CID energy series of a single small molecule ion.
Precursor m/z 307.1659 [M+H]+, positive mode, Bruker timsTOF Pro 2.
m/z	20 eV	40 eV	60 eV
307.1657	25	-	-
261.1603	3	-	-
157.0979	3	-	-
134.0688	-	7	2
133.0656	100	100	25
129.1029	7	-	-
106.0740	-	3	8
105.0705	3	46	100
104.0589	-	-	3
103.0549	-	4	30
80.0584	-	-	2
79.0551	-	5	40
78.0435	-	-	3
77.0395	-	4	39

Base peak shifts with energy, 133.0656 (C9H9O+) first, then 105.0705 (C8H9+) at the top of the ramp.
1. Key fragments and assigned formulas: 133.0656 C9H9O+; 105.0705 C8H9+; 103.0549 C8H7+; 77.0395 C6H5+
2. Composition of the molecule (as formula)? C16H22N2O4
3. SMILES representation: Cc1ccc(C(=O)N2CC(O)C(N(C)CC(=O)O)C2)cc1C
